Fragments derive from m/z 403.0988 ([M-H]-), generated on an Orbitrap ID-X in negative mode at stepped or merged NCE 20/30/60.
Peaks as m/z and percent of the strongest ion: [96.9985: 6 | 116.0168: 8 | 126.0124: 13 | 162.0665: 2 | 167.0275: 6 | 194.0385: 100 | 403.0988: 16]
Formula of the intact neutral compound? C19H21ClN4O2S
Annotated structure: O=C(CCCSc1ccc(NC(=O)C2CC2)nn1)NCc1ccccc1Cl
